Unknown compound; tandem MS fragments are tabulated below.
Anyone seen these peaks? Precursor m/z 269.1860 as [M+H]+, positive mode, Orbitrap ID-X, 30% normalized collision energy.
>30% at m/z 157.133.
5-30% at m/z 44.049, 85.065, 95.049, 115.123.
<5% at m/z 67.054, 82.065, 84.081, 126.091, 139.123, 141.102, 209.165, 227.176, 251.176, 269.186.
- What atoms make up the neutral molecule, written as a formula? C14H24N2O3
- What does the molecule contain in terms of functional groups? amide; alcohol; pyrrolidine
- Any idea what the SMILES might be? CC(=O)N1CCC(CN(C)C(=O)C2(O)CCCC2)C1
